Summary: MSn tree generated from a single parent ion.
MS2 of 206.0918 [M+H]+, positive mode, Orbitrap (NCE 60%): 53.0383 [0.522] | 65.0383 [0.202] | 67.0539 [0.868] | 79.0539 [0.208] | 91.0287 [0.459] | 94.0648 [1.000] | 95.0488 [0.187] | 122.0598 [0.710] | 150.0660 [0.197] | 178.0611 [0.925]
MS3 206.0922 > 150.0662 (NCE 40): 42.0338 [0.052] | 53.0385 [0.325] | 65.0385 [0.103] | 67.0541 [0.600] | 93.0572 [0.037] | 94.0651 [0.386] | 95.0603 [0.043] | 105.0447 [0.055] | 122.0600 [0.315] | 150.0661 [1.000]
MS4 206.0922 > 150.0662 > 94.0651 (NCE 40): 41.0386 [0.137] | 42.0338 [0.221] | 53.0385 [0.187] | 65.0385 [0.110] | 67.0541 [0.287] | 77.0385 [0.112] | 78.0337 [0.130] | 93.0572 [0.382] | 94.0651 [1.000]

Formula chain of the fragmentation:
C10H12N3O2+ -(C3H4O)-> C7H8N3O+ -(CN2O)-> C6H8N+
Give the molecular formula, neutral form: C10H11N3O2. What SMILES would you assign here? CCn1ncc2c(C(=O)O)cc(C)nc21.
